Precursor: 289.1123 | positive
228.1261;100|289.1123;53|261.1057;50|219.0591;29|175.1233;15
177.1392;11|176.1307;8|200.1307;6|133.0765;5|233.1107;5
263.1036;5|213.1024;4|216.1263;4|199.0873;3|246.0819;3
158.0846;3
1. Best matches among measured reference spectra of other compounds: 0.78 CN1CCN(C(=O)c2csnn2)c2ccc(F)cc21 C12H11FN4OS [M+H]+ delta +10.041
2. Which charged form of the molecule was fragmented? [M+H]+
3. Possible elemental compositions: C14H16N4OS (+1.9 ppm), C9H20O10 (-2.2 ppm), C12H18FN2O3P (+3.9 ppm), C9H22FN2O3PS (-7.8 ppm), C14H13FN4O2 (+9.6 ppm); 37 CHNOPSFCl formulas within 10 ppm
4. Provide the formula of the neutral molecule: C14H16N4OS
5. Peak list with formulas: 177.1392 C11H17N2+; 176.1307 C11H16N2+; 175.1233 C11H15N2+; 133.0765 C8H9N2+
6. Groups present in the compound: amide; aniline nitrogen; benzene ring
7. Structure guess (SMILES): CC1CN(C)c2ccccc2N(C(=O)c2csnn2)C1
8. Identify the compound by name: 1,3-dimethyl-5-(1,2,3-thiadiazole-4-carbonyl)-2,3,4,5-tetrahydro-1H-1,5-benzodiazepine
9. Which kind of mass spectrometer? Bruker timsTOF Pro 2
10. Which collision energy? 20 eV
11. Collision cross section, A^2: 159.1
